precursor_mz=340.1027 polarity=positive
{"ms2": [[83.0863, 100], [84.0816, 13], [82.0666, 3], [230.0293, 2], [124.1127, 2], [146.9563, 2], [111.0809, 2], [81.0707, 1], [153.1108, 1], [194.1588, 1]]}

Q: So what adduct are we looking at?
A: [M+H]+
Q: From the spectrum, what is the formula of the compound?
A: C15H22BrN3O
Q: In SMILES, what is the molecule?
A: C=CC(C)(CC)C(=O)N1CCC(n2cc(Br)cn2)CC1
Q: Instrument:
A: Bruker timsTOF Pro 2
Q: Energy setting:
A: 40 eV
Q: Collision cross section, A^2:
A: 173.0
